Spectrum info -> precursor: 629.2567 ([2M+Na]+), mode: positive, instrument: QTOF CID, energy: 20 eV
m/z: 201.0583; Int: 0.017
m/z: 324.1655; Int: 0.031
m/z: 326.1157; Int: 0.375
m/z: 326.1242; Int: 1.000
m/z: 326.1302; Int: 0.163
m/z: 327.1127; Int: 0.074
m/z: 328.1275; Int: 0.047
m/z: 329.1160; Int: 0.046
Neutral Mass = 303.1331
Formula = C14H17N5O3
